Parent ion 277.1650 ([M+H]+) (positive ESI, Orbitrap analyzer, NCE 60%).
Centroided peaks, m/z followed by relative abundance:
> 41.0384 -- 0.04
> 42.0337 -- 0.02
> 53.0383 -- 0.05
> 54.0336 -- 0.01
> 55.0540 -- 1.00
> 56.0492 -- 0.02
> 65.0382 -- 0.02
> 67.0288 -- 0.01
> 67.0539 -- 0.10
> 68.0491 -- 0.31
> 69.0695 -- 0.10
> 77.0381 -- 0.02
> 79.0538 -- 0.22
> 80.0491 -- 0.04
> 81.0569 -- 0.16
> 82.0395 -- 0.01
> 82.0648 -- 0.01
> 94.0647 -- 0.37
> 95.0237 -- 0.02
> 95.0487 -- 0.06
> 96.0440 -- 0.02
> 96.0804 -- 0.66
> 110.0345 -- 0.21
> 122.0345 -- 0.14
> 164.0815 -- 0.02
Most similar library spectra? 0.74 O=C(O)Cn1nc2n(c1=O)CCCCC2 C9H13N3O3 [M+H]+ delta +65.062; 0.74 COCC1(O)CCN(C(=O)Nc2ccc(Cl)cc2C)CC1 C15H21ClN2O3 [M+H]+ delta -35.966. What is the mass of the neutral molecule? 276.1586. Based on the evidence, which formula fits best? C14H20N4O2. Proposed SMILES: O=C(Nc1cnn(CC2CC2)c1)N1CC(O)C2(CC2)C1. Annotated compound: N-[1-(cyclopropylmethyl)-1H-pyrazol-4-yl]-7-hydroxy-5-azaspiro[2.4]heptane-5-carboxamide.
